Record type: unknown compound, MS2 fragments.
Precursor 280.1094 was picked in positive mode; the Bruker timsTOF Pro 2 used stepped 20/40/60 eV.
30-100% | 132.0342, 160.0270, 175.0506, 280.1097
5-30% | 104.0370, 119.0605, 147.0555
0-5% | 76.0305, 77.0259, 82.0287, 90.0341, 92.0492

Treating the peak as [M+H]+ leaves a neutral of 280.1094 - 1.0073 = 279.1021 Da.
formula_candidates=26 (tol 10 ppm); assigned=C13H14FN3O3; error=+0.7 ppm; rdbe=8
Interpreting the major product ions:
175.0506 C9H7N2O2+, loss of C4H8FNO
160.0270 C8H4N2O2+, loss of C5H11FNO
147.0555 C8H7N2O+, loss of C5H8FNO2
119.0605 C7H7N2+, loss of C6H8FNO3
104.0370 C6H4N2+, loss of C7H11FNO3
Give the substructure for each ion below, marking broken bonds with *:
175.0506 *C(=O)c1cnn2c(OC)cccc12
160.0270 *Oc1cccc2c(C(*)=O)cnn12
147.0555 *c1cnn2c(OC)cccc12
119.0605 *c1cnn2c(*)cccc12
Match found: C13H14FN3O3 / COc1cccc2c(C(=O)N3CC(F)(CO)C3)cnn12
